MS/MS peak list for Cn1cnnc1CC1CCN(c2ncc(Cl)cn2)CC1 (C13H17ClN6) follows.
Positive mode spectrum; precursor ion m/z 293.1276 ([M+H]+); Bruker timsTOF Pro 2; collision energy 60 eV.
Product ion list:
strong (>30%): 110.072 [C5H8N3+] 142.017 [C5H5ClN3+] 112.991 [C4H2ClN2+] 97.064 [C4H7N3+] 136.088 [C7H10N3+] 134.072 [C7H8N3+]
medium (5-30%): 98.071 [C4H8N3+] 194.049 [C9H9ClN3+]
CCS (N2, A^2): 165.0
